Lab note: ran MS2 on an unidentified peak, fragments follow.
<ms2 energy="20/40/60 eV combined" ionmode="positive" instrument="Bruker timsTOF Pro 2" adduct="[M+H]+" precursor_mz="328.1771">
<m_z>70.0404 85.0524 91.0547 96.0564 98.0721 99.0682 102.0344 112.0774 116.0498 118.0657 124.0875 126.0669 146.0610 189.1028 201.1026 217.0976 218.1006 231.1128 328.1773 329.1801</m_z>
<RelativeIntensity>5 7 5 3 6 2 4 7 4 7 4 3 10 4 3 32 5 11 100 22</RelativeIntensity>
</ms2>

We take [M+H]+, so the intact neutral weighs 328.1771 - 1.0073 = 327.1698 Da.
Got 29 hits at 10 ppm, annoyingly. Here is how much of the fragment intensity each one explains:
C17H21N5O2 +0.9 ppm, 76%
C17H29NOS2 +2.3 ppm, 54%
C14H25ClF3N3 +2.8 ppm, 53%
C12H22ClN9 +3.5 ppm, 68%
C10H26N5O5P +8.2 ppm, 53%
Assigning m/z 126.0669 as C5H8N3O+ works for C17H21N5O2; the same peak has no subformula in C12H22ClN9.
Formula C17H21N5O2 matches the most product ion signal (+0.9 ppm, 10 rings plus double bonds).
MS2 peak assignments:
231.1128 C13H15N2O2+, loss of C4H7N3
217.0976 C12H13N2O2+, loss of C5H9N3
146.0610 C9H8NO+, loss of C8H14N4O
118.0657 C8H8N+, loss of C9H14N4O2
112.0774 C6H10NO+, loss of C11H12N4O
The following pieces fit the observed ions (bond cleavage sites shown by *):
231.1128 *C1CN(CCOc2cccc(C#N)c2)CCO1
217.0976 *CN(CCO*)CCOc1cccc(C#N)c1
146.0610 *CCOc1cccc(C#N)c1
112.0774 *CCN1CCOC(*)C1
Conclusion: 3-{2-[2-(4-ethyl-4H-1,2,4-triazol-3-yl)morpholin-4-yl]ethoxy}benzonitrile, C17H21N5O2, CCn1cnnc1C1CN(CCOc2cccc(C#N)c2)CCO1.
